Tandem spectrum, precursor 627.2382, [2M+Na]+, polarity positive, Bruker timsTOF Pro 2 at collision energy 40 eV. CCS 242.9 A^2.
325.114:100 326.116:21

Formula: C14H17F3N2O2
